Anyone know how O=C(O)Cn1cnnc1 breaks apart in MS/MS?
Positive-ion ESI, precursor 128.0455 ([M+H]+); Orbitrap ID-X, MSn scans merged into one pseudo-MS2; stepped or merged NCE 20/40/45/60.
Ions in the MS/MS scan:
43.0290 5
55.0289 2
70.0396 48 C2H4N3+
83.0475 6 C3H5N3+
110.0346 3 C4H4N3O+
128.0450 100 C4H6N3O2+
